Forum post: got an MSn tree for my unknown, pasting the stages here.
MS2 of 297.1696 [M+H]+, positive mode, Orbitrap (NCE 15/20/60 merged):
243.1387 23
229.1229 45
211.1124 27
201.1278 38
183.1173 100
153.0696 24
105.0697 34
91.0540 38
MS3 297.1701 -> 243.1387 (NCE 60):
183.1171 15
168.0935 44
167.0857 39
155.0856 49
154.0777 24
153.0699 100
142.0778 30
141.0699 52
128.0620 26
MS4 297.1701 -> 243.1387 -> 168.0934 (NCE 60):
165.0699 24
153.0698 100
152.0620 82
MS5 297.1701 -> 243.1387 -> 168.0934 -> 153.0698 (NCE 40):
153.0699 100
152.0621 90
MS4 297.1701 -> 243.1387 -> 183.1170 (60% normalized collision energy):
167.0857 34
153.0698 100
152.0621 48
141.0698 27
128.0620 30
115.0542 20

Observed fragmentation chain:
C16H25O5+ -(H6O3)-> C16H19O2+ -(C3H7O2)-> C13H12+ -(CH3)-> C12H9+
C16H25O5+ -(H6O3)-> C16H19O2+ -(C2H4O2)-> C14H15+
Q: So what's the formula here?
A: C16H24O5
Q: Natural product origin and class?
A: Terpenoids / Sesquiterpenoids
Q: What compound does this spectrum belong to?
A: METHYL 2-[4-ETHENYL-2,6-DIHYDROXY-3-(3-HYDROXYPROP-1-EN-2-YL)-4-METHYLCYCLOHEXYL]PROP-2-ENOATE
Q: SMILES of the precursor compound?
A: C1C(O)C(C(=C)C(=O)OC)C(O)C(C(=C)CO)C1(C)C=C
